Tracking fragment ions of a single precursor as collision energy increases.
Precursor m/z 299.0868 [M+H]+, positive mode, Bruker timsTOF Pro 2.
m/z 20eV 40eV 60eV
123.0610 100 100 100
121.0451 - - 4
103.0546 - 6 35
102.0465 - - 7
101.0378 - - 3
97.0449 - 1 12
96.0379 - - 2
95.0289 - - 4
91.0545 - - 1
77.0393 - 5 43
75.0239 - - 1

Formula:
C13H15FN2O3S
Can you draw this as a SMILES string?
Cc1cc(CNS(=O)(=O)Cc2nocc2C)ccc1F
Assigned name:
N-[(4-fluoro-3-methylphenyl)methyl]-1-(4-methyl-1,2-oxazol-3-yl)methanesulfonamide
